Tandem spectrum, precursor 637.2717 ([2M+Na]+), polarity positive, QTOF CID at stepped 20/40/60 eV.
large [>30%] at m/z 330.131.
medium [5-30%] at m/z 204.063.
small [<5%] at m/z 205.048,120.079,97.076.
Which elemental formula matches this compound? C16H21NO5
Give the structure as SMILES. c1(C(=O)NC2(C(=O)O)CCCCC2)cc(OC)cc(OC)c1
Name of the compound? 1-(3,5-dimethoxybenzamido)cyclohexane-1-carboxylic acid
